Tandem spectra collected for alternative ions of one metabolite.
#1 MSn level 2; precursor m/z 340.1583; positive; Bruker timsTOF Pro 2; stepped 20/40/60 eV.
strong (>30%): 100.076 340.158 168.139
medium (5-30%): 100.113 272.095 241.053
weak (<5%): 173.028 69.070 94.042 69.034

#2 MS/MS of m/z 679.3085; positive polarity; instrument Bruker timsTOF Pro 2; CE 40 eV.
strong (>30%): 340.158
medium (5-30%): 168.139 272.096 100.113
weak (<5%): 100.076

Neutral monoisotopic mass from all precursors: 339.1510 from 340.1583 as [M+H]+, 339.1506 from 679.3085 as [2M+H]+.
Q: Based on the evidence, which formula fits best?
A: C17H25NO4S
Q: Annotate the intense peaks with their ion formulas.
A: from the [M+H]+ precursor, 272.095 C12H18NO4S+, 241.053 C11H13O4S+, 168.139 C10H18NO+, 100.113 C6H14N+, 100.076 C5H10NO+
Q: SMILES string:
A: CN(C(=O)CCCOc1ccc(S(C)(=O)=O)cc1)C1CCCC1
